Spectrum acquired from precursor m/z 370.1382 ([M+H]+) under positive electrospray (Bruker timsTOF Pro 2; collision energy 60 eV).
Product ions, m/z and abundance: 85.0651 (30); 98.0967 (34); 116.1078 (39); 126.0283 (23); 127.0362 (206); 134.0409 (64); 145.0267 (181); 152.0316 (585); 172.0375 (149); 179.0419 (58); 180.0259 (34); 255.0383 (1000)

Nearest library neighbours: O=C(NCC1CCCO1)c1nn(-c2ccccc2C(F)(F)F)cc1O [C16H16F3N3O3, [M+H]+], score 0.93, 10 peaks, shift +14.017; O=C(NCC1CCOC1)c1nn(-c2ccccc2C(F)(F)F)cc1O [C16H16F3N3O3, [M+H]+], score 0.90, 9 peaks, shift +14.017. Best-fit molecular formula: C17H18F3N3O3. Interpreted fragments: 255.0383 C11H6F3N2O2+, 179.0419 C9H5F2N2+, 145.0267 C7H4F3+, 116.1078 C6H14NO+, 98.0967 C6H12N+. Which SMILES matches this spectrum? CN(CC1CCCO1)C(=O)c1nn(-c2ccccc2C(F)(F)F)cc1O.
